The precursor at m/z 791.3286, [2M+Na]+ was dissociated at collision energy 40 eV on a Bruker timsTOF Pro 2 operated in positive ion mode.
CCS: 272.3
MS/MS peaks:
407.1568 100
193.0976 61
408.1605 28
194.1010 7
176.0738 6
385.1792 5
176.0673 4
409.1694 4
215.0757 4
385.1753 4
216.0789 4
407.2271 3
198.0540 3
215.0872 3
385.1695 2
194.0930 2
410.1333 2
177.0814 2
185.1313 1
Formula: C21H24N2O5
Fragments: 193.0976 C10H13N2O2+
Groups: carboxylic acid; amide; methoxy; benzene ring; pyridine
Smiles: COc1cccc(C(C)(CC(=O)O)NC(=O)c2cc3c([nH]c2=O)CCCC3)c1
